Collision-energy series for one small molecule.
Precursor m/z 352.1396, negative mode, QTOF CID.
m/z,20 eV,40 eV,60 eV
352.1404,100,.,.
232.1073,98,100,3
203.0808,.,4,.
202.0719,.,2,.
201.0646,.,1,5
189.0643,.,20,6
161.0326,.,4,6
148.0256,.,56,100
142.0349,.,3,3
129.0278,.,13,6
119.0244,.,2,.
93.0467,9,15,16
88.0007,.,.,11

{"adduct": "[M-H]-", "formula": "C16H18F3N5O", "smiles": "CN(CC1CCc2nc(C(F)(F)F)cn2C1)C(=O)Nc1ccncc1", "name": "3-methyl-1-(pyridin-4-yl)-3-{[2-(trifluoromethyl)-5H,6H,7H,8H-imidazo[1,2-a]pyridin-6-yl]methyl}urea"}
